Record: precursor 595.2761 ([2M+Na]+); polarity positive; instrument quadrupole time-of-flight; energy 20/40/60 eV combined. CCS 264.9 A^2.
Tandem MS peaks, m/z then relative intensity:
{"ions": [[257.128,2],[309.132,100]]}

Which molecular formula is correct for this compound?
C15H18N4O2
SMILES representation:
CC(C)(C)c1ccc2c(c1)CCN2C(=O)c1nc(=O)[nH][nH]1
